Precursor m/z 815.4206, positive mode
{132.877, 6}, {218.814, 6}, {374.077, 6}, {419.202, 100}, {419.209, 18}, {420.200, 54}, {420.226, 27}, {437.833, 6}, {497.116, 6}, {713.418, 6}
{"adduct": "[2M+Na]+", "neutral_mass": "396.2161", "formula": "C22H28N4O3", "rdbe": "11", "instrument": "Bruker timsTOF Pro 2", "collision_energy": "20 eV", "ccs": "277.7"}
